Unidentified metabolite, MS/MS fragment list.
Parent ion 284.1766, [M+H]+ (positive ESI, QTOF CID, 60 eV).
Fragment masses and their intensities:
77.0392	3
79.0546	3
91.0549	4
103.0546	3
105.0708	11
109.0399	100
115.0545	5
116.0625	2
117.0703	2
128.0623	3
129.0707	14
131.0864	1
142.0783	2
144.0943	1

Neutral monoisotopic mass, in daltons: 283.1685
Ion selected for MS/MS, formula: C17H22N3O+
Annotation, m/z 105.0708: C8H9+
Class-specific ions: 91.0549 = benzyl/tropylium, 77.0392 = phenyl
Deduce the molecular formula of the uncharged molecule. C17H21N3O
Enter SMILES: Cc1cc(C(=O)N2CC(c3ccccc3C)CC2C)[nH]n1
